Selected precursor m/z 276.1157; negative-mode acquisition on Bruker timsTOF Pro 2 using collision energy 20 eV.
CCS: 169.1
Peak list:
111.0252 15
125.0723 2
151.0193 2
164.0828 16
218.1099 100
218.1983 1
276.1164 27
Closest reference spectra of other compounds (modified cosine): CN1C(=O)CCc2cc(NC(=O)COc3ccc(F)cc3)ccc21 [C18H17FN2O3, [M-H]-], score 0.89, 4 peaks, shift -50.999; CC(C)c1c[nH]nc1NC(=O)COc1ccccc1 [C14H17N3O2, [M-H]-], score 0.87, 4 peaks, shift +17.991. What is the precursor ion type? [M-H]-. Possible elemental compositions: C14H16FN3O2 (+1.2 ppm), C16H20ClNO (-1.3 ppm), C9H17ClFN7 (+4.2 ppm); 18 CHNOPSFCl formulas within 10 ppm. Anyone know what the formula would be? C14H16FN3O2. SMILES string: c1(OCC(=O)Nc2cc(C(C)C)n[nH]2)ccc(F)cc1.
